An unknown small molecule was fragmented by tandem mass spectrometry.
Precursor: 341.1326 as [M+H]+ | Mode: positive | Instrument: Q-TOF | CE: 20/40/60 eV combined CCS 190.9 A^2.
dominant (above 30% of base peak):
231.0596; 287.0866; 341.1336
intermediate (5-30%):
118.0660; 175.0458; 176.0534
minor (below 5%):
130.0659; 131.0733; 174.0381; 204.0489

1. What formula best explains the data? C19H20N2O2S
2. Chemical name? 2-[5-(3-methylpyridin-4-yl)thiophene-2-carbonyl]-6-oxa-2-azaspiro[4.5]dec-8-ene
3. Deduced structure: C1=CCC2(CCN(C(=O)c3ccc(-c4ccncc4C)s3)C2)OC1
